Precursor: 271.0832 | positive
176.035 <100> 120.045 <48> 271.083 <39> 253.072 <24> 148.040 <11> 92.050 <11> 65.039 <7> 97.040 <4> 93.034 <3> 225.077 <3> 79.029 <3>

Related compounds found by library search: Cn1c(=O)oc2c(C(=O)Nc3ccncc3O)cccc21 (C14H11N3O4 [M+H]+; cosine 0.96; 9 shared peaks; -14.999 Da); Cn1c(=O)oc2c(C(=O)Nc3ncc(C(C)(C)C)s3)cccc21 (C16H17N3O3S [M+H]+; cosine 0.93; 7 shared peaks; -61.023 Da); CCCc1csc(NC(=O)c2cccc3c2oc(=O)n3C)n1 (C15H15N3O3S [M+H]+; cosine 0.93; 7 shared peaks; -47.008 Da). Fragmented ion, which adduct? [M+H]+. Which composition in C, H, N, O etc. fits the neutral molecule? C13H10N4O3. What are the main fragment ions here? 253.072 C13H9N4O2+; 176.035 C9H6NO3+; 148.040 C8H6NO2+; 120.045 C7H6NO+; 92.050 C6H6N+. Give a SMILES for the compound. Cn1c(=O)oc2c(C(=O)Nc3cnccn3)cccc21. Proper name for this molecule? 3-methyl-2-oxo-N-(pyrazin-2-yl)-2,3-dihydro-1,3-benzoxazole-7-carboxamide. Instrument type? Bruker timsTOF Pro 2. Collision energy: 20/40/60 eV combined. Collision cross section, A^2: 156.9.
